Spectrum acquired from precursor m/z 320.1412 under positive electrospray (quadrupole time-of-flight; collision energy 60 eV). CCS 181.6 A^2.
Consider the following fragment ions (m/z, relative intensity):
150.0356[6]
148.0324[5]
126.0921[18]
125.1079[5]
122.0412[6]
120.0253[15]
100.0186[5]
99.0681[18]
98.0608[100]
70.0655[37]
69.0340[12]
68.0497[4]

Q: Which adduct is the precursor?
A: [M+H]+
Q: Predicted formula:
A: C16H18FN3O3
Q: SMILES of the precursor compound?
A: N#Cc1ccc(OCC(=O)NCCCN2CCCC2=O)cc1F
Q: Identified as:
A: 2-(4-cyano-3-fluorophenoxy)-N-[3-(2-oxopyrrolidin-1-yl)propyl]acetamide
